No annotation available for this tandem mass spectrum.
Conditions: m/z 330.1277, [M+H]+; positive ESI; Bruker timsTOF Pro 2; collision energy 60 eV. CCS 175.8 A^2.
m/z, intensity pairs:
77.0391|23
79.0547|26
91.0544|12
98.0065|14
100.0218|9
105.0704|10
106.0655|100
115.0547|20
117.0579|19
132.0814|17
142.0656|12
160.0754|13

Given [M+H]+, one obtains M = 330.1277 - 1.0073 = 329.1204 Da.
Of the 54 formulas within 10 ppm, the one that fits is C17H19N3O2S (+1.9 ppm, RDBE 10).
Breaking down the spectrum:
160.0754 C10H10NO+, loss of C7H10N2OS
132.0814 C9H10N+, loss of C8H10N2O2S
117.0579 C8H7N+, loss of C9H13N2O2S
106.0655 C7H8N+, loss of C10H12N2O2S
98.0065 C4H4NS+, loss of C13H16N2O2
79.0547 C6H7+, loss of C11H13N3O2S
77.0391 C6H5+, loss of C11H15N3O2S; phenyl
Proposed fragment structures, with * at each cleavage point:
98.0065 *c1cnc(C)s1
79.0547 *c1cccc(*)c1
77.0391 *c1cccc(*)c1
Final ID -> Cc1ncc(C(=O)NCc2cccc(NC(=O)C3CCC3)c2)s1 | C17H19N3O2S
